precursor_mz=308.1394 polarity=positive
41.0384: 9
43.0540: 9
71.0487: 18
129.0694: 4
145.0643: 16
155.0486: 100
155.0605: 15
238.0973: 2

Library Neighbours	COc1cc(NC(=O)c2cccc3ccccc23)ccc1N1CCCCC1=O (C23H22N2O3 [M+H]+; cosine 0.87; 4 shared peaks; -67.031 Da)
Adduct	[M+H]+
Neutral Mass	307.1321
Formula	C18H17N3O2
Smiles	O=C(Nc1cnn(C2CCOC2)c1)c1cccc2ccccc12
Instrument	Orbitrap ID-X
Collision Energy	NCE 60%
